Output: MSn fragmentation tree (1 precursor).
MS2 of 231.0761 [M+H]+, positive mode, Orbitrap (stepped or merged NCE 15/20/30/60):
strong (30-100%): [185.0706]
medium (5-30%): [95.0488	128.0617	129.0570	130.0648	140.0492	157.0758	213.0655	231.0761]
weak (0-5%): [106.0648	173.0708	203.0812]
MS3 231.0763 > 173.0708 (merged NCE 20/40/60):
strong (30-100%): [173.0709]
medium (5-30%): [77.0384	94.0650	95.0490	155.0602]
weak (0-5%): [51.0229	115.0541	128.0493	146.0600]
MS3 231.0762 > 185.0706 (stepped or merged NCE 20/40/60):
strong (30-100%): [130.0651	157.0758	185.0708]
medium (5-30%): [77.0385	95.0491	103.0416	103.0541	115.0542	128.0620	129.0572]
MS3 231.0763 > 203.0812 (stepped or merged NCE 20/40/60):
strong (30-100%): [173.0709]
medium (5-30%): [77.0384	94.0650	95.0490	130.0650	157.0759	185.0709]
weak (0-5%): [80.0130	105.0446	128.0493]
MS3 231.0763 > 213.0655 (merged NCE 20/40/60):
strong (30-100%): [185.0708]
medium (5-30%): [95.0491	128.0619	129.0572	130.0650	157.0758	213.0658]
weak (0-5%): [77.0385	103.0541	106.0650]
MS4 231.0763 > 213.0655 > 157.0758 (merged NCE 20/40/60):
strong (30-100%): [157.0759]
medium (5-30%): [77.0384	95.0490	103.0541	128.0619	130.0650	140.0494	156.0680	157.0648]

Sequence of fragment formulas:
C12H11N2O3+ -(C2H2O2)-> C10H9N2O+
C12H11N2O3+ -(CH2O2)-> C11H9N2O+
C12H11N2O3+ -(CO)-> C11H11N2O2+
C12H11N2O3+ -(H2O)-> C12H9N2O2+ -(C2O2)-> C10H9N2+
- Formula: C12H10N2O3
- Structural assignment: O=C(O)Cn1nc(-c2ccccc2)ccc1=O
